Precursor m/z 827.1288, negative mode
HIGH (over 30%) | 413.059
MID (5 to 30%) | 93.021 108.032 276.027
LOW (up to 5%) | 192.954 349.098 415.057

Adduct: [2M-H]-
Formula: C15H16ClFN6O3S
Smiles: CC(C)CC(NS(=O)(=O)c1ccc(F)c(Cl)c1)c1nc(-c2nnc[nH]2)no1
Name: 3-chloro-4-fluoro-N-{3-methyl-1-[3-(4H-1,2,4-triazol-3-yl)-1,2,4-oxadiazol-5-yl]butyl}benzene-1-sulfonamide
Instrument: Bruker timsTOF Pro 2
Collision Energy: stepped 20/40/60 eV
Ccs: 260.5
